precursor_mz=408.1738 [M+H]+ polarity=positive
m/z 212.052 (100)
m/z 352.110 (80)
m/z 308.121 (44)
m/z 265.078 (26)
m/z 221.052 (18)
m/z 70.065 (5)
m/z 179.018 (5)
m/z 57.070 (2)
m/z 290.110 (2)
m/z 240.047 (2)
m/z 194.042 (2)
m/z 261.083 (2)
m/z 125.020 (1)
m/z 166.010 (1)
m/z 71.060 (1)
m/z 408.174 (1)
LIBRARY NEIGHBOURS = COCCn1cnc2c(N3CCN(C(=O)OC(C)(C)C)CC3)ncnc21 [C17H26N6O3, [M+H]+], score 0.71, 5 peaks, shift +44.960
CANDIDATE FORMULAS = C15H29N5O4S2 (+1.0 ppm), C20H23F2N3O4 (+2.1 ppm), C18H28F3N3S2 (-2.8 ppm); 63 CHNOPSFCl formulas within 5 ppm
FORMULA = C20H23F2N3O4
PRECURSOR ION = C20H24F2N3O4+
FRAGMENTS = 352.110 C16H16F2N3O4+, 308.121 C15H16F2N3O2+, 265.078 C13H11F2N2O2+, 221.052 C11H7F2N2O+, 70.065 C4H8N+
DIAGNOSTIC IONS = 57.070 = butyl cation
RDBE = 10
SMILES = O=C(OC(C)(C)C)N1CCN(C(=O)c2cc(OC)c3cc(F)cc(F)c3n2)CC1
INSTRUMENT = Orbitrap ID-X
COLLISION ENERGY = merged NCE 15/20/60
